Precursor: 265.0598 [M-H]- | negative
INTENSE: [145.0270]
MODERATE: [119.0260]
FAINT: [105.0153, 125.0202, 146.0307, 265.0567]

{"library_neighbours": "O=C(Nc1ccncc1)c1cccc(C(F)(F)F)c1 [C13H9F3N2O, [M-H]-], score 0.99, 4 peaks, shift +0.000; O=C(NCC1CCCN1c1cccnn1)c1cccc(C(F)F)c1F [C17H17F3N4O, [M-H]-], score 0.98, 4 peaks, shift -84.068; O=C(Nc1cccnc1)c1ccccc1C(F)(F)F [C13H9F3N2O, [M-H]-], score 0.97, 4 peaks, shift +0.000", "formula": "C13H9F3N2O", "smiles": "FC(F)(F)c1cccc(C(=O)Nc2cccnc2)c1", "instrument": "Bruker timsTOF Pro 2", "collision_energy": "40 eV", "ccs": "153.5"}
